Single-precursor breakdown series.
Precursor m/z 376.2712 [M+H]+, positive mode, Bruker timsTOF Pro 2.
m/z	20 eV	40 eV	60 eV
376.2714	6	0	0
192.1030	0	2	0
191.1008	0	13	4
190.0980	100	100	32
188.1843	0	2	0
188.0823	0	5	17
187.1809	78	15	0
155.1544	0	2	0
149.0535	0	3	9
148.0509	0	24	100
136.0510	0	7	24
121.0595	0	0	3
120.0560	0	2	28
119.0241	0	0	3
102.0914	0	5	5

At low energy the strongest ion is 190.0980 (C10H12N3O+), but at high energy 148.0509 (C7H6N3O+) outgrows it.
Q: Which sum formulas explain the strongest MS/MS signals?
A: 190.0980 C10H12N3O+; 188.0823 C10H10N3O+; 187.1809 C10H23N2O+; 148.0509 C7H6N3O+; 136.0510 C6H6N3O+; 120.0560 C6H6N3+
Q: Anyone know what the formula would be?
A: C20H33N5O2
Q: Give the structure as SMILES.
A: CCCC1CN(C(=O)Nc2cccnc2N2CCCC2)CCN1CCOC
